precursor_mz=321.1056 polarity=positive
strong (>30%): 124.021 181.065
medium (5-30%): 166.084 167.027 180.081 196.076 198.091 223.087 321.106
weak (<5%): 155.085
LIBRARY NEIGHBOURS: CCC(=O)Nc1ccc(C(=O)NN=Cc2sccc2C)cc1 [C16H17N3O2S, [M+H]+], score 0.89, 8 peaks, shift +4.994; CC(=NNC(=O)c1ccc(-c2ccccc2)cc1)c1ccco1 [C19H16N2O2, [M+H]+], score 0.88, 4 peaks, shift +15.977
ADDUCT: [M+H]+
NEUTRAL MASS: 320.0983
CANDIDATE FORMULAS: C19H16N2OS (0.0 ppm), C11H12N8O4 (+0.5 ppm), C11H18ClFN6S (-0.9 ppm), C11H20N4O3S2 (+2.0 ppm), C10H16N4O8 (+4.7 ppm); 32 CHNOPSFCl formulas within 5 ppm
FORMULA: C19H16N2OS
RDBE: 13
SMILES: Cc1ccc(C=NNC(=O)c2ccc(-c3ccccc3)cc2)s1
INSTRUMENT: Orbitrap ID-X
COLLISION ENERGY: NCE 30
